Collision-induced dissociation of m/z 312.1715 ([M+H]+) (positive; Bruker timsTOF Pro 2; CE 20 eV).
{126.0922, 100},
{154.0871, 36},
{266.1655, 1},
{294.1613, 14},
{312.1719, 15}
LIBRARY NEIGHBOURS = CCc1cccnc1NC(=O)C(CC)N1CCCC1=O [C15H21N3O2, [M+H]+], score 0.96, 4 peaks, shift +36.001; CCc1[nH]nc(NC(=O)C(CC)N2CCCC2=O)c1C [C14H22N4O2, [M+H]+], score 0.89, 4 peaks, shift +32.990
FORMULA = C18H21N3O2
FRAGMENTS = 294.1613 C18H20N3O+, 154.0871 C8H12NO2+, 126.0922 C7H12NO+
SMILES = CCC(C(=O)Nc1cc(C)cc2cccnc12)N1CCCC1=O
